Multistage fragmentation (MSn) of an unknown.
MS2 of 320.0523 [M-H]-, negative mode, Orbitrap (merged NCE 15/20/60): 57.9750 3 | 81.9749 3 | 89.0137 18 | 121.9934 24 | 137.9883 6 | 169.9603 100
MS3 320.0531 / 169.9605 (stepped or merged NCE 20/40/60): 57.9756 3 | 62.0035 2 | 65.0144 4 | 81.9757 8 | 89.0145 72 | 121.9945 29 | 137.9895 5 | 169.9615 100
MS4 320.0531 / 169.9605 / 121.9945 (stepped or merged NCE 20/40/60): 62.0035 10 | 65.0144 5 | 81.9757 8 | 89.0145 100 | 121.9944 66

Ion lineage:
C14H14N3O2S2-, minus C9H12NO gives C5H2N2OS2-, minus OS gives C5H2N2S-
{"formula": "C14H15N3O2S2", "smiles": "COc1c(C)cnc(C[S+]([O-])c2nc3sccc3[nH]2)c1C"}
